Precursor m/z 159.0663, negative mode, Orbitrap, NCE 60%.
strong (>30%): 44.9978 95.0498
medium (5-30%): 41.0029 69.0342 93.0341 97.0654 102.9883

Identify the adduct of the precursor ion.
[M-H]-
Give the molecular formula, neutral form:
C7H12O4
State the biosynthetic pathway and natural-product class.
Fatty acids / Fatty Acids and Conjugates
Structure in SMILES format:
O=C(O)CCCCCC(=O)O
Q: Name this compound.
pimelic acid
